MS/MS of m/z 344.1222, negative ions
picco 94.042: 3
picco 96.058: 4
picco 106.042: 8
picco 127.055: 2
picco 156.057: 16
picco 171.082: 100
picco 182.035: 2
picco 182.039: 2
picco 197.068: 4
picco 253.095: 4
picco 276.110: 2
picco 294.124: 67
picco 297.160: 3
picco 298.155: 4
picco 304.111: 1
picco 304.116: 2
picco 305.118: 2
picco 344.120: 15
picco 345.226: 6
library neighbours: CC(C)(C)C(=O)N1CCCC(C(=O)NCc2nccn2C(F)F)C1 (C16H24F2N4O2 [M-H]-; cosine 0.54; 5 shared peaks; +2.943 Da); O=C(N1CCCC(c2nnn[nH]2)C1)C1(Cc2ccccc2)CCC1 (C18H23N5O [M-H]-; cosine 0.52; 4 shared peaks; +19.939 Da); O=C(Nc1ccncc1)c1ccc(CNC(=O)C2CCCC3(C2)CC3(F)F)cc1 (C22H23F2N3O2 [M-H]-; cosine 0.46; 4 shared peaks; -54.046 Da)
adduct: [M-H]-
formula: C18H17F2N3O2
smiles: COc1ccc2cccc(CC(=O)NCc3nccn3C(F)F)c2c1
instrument: Bruker timsTOF Pro 2
collision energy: 20 eV
ccs: 185.8
